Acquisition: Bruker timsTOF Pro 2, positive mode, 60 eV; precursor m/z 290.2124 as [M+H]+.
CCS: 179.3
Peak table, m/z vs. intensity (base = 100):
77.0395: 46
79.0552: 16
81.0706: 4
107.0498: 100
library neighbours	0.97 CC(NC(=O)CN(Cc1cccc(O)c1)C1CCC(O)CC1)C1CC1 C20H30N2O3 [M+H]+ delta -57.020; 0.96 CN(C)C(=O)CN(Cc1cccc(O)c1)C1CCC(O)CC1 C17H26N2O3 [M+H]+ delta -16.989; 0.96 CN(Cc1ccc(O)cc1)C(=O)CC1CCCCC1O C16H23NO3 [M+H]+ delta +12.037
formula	C18H27NO2
precursor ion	C18H28NO2+
fragments	107.0498 C7H7O+, 81.0706 C6H9+, 79.0552 C6H7+, 77.0395 C6H5+
diagnostic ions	77.0395 = phenyl
name	N-{[3-(cyclopentyloxy)phenyl]methyl}-4-methyloxan-4-amine
smiles	CC1(NCc2cccc(OC3CCCC3)c2)CCOCC1
